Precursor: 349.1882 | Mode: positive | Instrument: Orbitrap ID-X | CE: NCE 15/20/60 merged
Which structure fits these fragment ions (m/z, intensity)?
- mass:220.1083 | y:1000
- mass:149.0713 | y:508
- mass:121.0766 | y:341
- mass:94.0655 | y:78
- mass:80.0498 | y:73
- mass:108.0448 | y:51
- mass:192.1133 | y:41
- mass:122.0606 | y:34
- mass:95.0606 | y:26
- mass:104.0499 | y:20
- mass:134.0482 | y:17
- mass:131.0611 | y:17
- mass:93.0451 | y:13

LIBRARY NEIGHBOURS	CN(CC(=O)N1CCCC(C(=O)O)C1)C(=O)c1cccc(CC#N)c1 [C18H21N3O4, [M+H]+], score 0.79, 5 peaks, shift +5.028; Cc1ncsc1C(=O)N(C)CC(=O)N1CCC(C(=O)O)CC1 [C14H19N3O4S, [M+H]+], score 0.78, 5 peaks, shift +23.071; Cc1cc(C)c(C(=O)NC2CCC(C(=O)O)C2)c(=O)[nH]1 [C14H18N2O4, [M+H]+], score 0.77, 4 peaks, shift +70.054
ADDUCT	[M+H]+
NEUTRAL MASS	348.1798
FORMULA	C17H24N4O4
SMILES	CN(CC(=O)N1CCCC(C(=O)O)C1)C(=O)C1CC1c1cnn(C)c1
